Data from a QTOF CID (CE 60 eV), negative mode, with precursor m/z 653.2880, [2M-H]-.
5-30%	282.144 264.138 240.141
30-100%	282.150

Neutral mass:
327.1471
Proposed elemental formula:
C19H21NO4
Annotated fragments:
282.150 C18H20NO2-; 264.138 C18H18NO-; 240.141 C16H18NO-
Elucidated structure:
Cc1cc(C(=O)N2CCC(C(=O)O)(c3ccccc3)CC2)c(C)o1
Putative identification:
1-(2,5-dimethylfuran-3-carbonyl)-4-phenylpiperidine-4-carboxylic acid
